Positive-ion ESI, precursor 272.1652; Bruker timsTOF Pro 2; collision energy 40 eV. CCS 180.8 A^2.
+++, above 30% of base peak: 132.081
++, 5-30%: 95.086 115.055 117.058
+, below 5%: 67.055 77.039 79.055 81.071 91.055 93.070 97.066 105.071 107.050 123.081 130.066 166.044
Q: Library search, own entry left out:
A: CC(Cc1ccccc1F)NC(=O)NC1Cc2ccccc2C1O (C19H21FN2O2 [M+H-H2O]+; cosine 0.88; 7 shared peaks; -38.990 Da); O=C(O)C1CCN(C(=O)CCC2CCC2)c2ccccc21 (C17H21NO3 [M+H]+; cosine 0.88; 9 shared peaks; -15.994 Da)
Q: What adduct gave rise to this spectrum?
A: [M+H-NH3]+
Q: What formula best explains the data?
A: C17H24N2O2
Q: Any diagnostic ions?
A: 91.055 = benzyl/tropylium, 77.039 = phenyl
Q: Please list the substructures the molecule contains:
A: amide; primary amine; benzene ring
Q: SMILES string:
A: NC1c2ccccc2CC1NC(=O)CCC1CCOCC1
